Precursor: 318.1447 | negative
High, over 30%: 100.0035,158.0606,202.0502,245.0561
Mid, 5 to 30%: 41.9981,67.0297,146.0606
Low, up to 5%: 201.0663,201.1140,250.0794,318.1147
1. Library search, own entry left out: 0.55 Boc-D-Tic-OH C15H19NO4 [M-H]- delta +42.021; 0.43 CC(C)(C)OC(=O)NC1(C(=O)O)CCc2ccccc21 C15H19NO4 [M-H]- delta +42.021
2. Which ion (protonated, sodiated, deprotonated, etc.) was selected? [M-H]-
3. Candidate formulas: C11H22ClN7O2 (-1.2 ppm), C15H24F2NO2P (+2.2 ppm), C16H21N3O4 (-3.9 ppm); 15 CHNOPSFCl formulas within 5 ppm
4. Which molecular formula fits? C16H21N3O4
5. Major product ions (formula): 245.0561 C12H9N2O4-, 202.0502 C11H8NO3-, 158.0606 C10H8NO-, 146.0606 C9H8NO-, 100.0035 C3H2NO3-
6. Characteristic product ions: 41.9981 = cyanate
7. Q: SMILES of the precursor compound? CC(C)N(C)C(=O)NC(Cc1c[nH]c2ccc(O)cc12)C(=O)O
8. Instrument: Orbitrap ID-X
9. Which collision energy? NCE 30%
